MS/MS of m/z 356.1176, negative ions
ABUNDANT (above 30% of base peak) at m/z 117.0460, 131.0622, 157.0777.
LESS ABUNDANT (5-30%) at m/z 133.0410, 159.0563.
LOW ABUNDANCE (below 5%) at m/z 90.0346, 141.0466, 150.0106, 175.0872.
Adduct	[M-H]-
Formula	C19H20ClN3O2
Fragments	157.0777 C10H9N2-; 131.0622 C8H7N2-; 117.0460 C7H5N2-
Groups	amide; lactam; aniline nitrogen; benzene ring; aryl chloride
Smiles	Cc1cc(Cl)ccc1NCC(=O)N1c2ccccc2NC(=O)C1(C)C
Instrument	Bruker timsTOF Pro 2
Collision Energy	60 eV
Ccs	186.4
